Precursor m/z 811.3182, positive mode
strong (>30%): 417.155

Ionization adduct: [2M+Na]+. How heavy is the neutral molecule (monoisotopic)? 394.1641. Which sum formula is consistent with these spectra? C21H22N4O4. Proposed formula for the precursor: C42H44N8NaO8+. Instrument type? Bruker timsTOF Pro 2. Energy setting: 40 eV. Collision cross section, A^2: 268.7.
